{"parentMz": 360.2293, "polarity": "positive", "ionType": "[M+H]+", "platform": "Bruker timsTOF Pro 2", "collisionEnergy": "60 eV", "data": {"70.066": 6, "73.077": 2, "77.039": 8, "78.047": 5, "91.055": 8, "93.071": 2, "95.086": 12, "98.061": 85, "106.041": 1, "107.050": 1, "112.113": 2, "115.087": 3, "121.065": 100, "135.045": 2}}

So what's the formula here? C20H29N3O3. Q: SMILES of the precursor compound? COc1ccc(C2(CNC(=O)NC3CC(=O)N(C)C3)CCCCC2)cc1.
